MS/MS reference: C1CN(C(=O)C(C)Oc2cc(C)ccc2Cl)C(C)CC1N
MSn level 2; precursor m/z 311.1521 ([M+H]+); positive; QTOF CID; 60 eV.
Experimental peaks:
mz,intensity
82.0659,460
89.0391,396
91.0550,161
96.0816,313
99.0002,233
105.0708,484
125.0161,999
134.0731,167
CCS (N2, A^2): 171.5
